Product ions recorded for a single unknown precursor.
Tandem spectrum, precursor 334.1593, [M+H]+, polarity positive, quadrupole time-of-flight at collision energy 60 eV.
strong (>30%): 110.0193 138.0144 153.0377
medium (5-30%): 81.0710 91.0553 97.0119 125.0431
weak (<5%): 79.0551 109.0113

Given [M+H]+, one obtains M = 334.1593 - 1.0073 = 333.1520 Da.
Searched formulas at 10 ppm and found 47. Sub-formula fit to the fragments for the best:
C10H23N9S2 +0.7 ppm, 100%
C17H23N3O2S +2.8 ppm, 100%
C12H24ClN7S +5.3 ppm, 100%
Equal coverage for C17H23N3O2S and C10H23N9S2 in the MS/MS; the formula we report is C17H23N3O2S (+2.8 ppm, RDBE 8).
My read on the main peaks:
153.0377 C8H9OS+, loss of C9H15N3O
125.0431 C7H9S+, loss of C10H15N3O2
110.0193 C6H6S+, loss of C11H18N3O2
109.0113 C6H5S+, loss of C11H19N3O2
97.0119 C5H5S+, loss of C12H19N3O2
The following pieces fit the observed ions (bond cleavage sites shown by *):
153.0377 *C(=O)c1cc(C)c(CC)s1
125.0431 *c1cc(C)c(CC)s1
97.0119 *c1cc(C)c(*)s1
Assigned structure c1(C(=O)NC(c2nc(C3CC3)no2)C(C)C)cc(C)c(CC)s1; molecular formula C17H23N3O2S.
